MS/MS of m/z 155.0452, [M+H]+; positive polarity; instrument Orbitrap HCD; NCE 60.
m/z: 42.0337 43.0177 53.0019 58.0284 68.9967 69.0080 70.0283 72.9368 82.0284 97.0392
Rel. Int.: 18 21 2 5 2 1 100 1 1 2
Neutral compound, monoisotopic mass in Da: 154.0378
Fragment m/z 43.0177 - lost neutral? C4H4N2O2
What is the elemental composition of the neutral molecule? C6H6N2O3
Sum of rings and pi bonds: 5
2D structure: O=C(O)Cn1cnccc1=O
